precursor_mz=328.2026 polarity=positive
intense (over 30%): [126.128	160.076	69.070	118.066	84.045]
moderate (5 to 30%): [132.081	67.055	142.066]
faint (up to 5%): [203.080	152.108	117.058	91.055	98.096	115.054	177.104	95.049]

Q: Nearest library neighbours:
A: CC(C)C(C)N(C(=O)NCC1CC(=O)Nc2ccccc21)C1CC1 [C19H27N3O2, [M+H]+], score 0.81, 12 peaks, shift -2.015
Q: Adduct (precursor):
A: [M+H]+
Q: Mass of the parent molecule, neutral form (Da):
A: 327.1947
Q: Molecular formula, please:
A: C19H25N3O2
Q: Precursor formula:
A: C19H26N3O2+
Q: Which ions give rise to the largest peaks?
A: 160.076 C10H10NO+; 142.066 C10H8N+; 132.081 C9H10N+; 126.128 C8H16N+; 118.066 C8H8N+; 84.045 C4H6NO+; 69.070 C5H9+; 67.055 C5H7+
Q: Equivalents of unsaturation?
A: 9
Q: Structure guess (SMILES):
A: C1CC1N(C(=O)NCC1CC(=O)Nc2ccccc21)C1CCCC1
Q: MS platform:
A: Bruker timsTOF Pro 2
Q: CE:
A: 40 eV
Q: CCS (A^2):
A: 179.3
